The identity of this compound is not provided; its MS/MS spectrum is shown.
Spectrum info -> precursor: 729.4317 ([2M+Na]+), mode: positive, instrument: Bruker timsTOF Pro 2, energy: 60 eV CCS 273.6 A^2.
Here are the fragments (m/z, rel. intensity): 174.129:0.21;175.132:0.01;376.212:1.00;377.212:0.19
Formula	C20H27N5O
Smiles	CN(C)c1cnc(C(=O)N(C)C2CCCN(Cc3ccccc3)C2)cn1
